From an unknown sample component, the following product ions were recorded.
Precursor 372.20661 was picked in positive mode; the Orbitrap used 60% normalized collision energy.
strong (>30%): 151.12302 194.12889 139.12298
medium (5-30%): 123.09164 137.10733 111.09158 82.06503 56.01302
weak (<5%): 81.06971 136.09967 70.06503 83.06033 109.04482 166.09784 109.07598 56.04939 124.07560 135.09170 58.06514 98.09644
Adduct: [M+H]+
Which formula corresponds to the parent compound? C16H29N5O3S
Q: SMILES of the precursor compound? CCc1nn(C)c(CC)c1CNC(=O)N1CCC(CS(N)(=O)=O)CC1
